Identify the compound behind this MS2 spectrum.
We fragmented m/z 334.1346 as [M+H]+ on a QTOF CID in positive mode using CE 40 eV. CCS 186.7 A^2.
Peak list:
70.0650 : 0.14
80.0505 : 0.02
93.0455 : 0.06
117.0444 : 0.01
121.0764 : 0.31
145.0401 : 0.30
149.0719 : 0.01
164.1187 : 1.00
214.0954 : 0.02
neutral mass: 333.1259
fragments: 164.1187 C9H14N3+; 145.0401 C8H5N2O+; 121.0764 C7H9N2+; 93.0455 C5H5N2+; 70.0650 C4H8N+
formula: C15H19N5O2S
smiles: O=C(CN1CCC(c2cn[nH]c2)CC1)Nc1sccc1C(N)=O
name: 2-{2-[4-(1H-pyrazol-4-yl)piperidin-1-yl]acetamido}thiophene-3-carboxamide
